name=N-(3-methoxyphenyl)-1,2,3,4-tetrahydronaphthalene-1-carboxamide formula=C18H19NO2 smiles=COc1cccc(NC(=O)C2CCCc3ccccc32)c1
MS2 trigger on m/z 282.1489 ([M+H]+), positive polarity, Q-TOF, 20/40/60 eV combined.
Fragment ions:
m/z (Th)	relative abundance	assignment
91.0549	523	C7H7+
92.0521	113
93.0580	109	C6H7N+
116.0625	107	C9H8+
124.0761	769	C7H10NO+
131.0860	999	C10H11+
282.1497	820	C18H20NO2+
Ion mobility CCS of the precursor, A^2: 168.1
